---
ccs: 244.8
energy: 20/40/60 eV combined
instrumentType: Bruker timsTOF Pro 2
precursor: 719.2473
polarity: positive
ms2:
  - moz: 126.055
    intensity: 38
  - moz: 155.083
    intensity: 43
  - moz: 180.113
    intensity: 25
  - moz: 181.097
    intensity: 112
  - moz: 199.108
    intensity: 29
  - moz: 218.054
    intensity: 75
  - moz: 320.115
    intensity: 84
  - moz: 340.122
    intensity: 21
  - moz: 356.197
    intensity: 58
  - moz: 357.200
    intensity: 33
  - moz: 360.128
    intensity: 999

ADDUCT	[2M+H]+
NEUTRAL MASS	359.1205
FORMULA	C14H16F3N5O3
FRAGMENTS	360.128 C14H17F3N5O3+, 218.054 C8H7F3N3O+, 181.097 C9H13N2O2+, 126.055 C6H8NO2+
RDBE	8
SMILES	c1(C(=O)N2CC(N3CC(C(=O)NC)CC3=O)C2)nc[nH]c1C(F)(F)F
